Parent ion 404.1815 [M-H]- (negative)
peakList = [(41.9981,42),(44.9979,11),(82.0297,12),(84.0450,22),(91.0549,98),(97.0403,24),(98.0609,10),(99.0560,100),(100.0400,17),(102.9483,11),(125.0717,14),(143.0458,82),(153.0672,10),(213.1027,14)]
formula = C20H27N3O6
fragments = 143.0458 C5H7N2O3-, 99.0560 C4H7N2O-, 91.0549 C7H7-
rdbe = 9
class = Organic acids and derivatives > Carboxylic acids and derivatives > Amino acids, peptides, and analogues
groups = carboxylic acid, ester, amide, imide, secondary amine, urea, benzene ring
smiles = CCOC(=O)C(CCc1ccccc1)NC(C)C(=O)N1C(=O)N(C)CC1C(=O)O
name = imidapril
instrument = Orbitrap ID-X
collision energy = 60% (normalized)
